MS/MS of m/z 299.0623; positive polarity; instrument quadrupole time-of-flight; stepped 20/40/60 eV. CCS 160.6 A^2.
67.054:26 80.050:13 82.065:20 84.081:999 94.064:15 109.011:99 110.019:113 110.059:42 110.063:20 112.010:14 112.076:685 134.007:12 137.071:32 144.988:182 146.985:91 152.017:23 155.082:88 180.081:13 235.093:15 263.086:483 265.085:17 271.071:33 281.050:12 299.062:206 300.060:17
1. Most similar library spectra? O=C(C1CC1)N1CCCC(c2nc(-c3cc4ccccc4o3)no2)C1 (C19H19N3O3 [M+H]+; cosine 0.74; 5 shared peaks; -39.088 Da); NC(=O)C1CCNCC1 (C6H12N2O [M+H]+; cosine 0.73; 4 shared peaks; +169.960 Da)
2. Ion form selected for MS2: [M+H-NH3]+
3. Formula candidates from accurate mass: C10H21NO6S2 (+1.7 ppm), C13H18ClN3O2S (+2.4 ppm), C10H16ClF6NO (-2.8 ppm), C10H16ClF2N3O4 (+5.8 ppm); 57 CHNOPSFCl formulas within 10 ppm
4. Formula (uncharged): C13H18ClN3O2S
5. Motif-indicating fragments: 84.081 = tetrahydropyridinium (piperidine type)
6. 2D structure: NC(=O)N1CCCC(C(=O)NCCc2ccc(Cl)s2)C1
